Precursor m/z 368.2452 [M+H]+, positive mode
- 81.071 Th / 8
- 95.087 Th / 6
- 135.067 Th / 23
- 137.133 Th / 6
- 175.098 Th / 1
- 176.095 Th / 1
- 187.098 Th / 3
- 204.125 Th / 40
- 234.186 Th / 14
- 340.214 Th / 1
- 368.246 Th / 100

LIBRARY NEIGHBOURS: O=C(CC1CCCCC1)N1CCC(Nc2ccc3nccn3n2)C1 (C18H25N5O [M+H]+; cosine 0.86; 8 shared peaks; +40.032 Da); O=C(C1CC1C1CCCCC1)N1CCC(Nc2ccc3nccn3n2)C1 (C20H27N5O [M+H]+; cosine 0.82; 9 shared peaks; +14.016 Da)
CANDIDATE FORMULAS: C13H31ClFN9 (+1.2 ppm), C21H29N5O (+1.9 ppm), C17H37NO5S (-3.6 ppm), C20H33NO5 (+5.6 ppm); 23 CHNOPSFCl formulas within 10 ppm
FORMULA: C21H29N5O
SMILES: O=C(C1CCCC2CCCCC21)N1CCC(Nc2ccc3nccn3n2)C1
NAME: 1-(decahydronaphthalene-1-carbonyl)-N-{imidazo[1,2-b]pyridazin-6-yl}pyrrolidin-3-amine
INSTRUMENT: Bruker timsTOF Pro 2
COLLISION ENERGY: 40 eV
CCS: 198.4
